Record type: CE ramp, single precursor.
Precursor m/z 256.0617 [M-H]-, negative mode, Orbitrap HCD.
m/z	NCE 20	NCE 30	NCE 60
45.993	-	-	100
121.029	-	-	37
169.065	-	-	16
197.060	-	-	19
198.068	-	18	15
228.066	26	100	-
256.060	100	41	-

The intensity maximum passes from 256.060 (C14H10NO4-) at low energy to 45.993 (NO2-) at high energy.
FRAGMENTS: 228.066 C13H10NO3-, 198.068 C13H10O2-, 197.060 C13H9O2-, 121.029 C7H5O2-, 45.993 NO2-
FORMULA: C14H11NO4
SMILES: O=Cc1cc(Cc2ccccc2)cc([N+](=O)[O-])c1O
